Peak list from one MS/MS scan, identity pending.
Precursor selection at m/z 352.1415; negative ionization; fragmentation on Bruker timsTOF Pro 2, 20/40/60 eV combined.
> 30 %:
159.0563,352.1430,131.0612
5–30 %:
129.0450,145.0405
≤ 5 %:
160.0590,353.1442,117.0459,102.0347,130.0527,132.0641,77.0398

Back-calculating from [M-H]-, 352.1415 + 1.0073 yields a neutral mass of 353.1488 Da.
A 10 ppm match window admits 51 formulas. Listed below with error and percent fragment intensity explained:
C18H19N5O3 0.0 ppm, 98%
C16H21F2N5S +0.6 ppm, 98%
C12H20N9O2P +2.9 ppm, 98%
C15H20FN5O4 -3.3 ppm, 98%
Rather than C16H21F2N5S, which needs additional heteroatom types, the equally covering C18H19N5O3 is selected (0.0 ppm, RDBE 12).
Taking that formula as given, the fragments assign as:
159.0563 C9H7N2O-, loss of C9H11N3O2
145.0405 C8H5N2O-, loss of C10H13N3O2
131.0612 C8H7N2-, loss of C10H11N3O3
129.0450 C8H5N2-, loss of C10H13N3O3
117.0459 C7H5N2-, loss of C11H13N3O3
102.0347 C7H4N-, loss of C11H14N4O3
Annotation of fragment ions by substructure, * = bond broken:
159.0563 *Cn1c(=O)cnc2ccccc21
145.0405 *n1c(=O)cnc2ccccc21
What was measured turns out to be Cn1nccc1C1OCCC1NC(=O)Cn1c(=O)cnc2ccccc21, i.e. C18H19N5O3.
